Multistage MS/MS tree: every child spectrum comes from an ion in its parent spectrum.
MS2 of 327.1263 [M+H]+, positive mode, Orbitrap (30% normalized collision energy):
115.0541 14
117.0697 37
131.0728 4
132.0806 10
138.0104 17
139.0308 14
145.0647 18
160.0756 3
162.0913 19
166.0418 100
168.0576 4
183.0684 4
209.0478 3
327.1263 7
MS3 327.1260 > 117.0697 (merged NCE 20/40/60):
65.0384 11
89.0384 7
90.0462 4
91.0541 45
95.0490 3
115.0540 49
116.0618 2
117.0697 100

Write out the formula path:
C19H20ClN2O+ -(C10H11ClN2O)-> C9H9+
Neutral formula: C19H19ClN2O
Structure, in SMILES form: CCC(=NNC(=O)C1CC1c1ccccc1)c1cccc(Cl)c1
